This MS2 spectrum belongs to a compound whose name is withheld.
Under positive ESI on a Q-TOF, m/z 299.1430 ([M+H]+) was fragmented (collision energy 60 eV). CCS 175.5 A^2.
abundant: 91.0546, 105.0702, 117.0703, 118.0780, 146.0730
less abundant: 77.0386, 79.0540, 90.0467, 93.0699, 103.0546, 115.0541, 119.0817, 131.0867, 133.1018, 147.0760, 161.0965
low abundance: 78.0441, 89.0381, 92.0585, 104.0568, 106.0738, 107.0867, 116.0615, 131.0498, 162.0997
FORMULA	C14H22N2O3S
SMILES	CC(C)(C)c1ccc(C(=O)NCCNS(C)(=O)=O)cc1
